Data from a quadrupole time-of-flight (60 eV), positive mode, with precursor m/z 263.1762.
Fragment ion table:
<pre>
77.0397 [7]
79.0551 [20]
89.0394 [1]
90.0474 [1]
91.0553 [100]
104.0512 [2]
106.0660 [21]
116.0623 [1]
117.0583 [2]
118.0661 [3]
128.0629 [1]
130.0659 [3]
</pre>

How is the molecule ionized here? [M+H]+
Which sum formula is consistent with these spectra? C15H22N2O2
Resolved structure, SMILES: c1ccccc1C(N)C(=O)N1CC(C)OC(CC)C1
